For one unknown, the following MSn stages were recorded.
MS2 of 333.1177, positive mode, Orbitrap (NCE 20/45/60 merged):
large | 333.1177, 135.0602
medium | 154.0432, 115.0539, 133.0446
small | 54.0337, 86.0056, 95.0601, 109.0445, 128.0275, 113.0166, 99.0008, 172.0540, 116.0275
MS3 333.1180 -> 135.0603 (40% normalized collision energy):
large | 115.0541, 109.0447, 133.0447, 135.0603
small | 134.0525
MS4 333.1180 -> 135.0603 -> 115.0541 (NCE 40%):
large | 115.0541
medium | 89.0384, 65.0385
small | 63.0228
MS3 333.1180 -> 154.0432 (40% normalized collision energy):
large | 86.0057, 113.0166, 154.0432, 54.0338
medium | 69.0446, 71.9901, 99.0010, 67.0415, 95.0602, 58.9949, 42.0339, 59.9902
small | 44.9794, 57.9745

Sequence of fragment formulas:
C16H18FN4OS+ -(C7H10N4OS)-> C9H8F+ -(FH)-> C9H7+
C16H18FN4OS+ -(C10H10FNO)-> C6H8N3S+
{"adduct": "[M+H]+", "formula": "C16H17FN4OS", "smiles": "Cc1nnc(N2CC(NC(=O)C3(c4ccc(F)cc4)CC3)C2)s1"}
